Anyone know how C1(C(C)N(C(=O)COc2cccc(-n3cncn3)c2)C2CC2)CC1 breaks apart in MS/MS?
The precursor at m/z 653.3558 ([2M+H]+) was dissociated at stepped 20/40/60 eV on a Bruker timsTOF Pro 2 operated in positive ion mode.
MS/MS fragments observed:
162.0671 51 C8H8N3O+
174.0675 33 C9H8N3O+
259.1194 143 C13H15N4O2+
327.1821 999 C18H23N4O2+
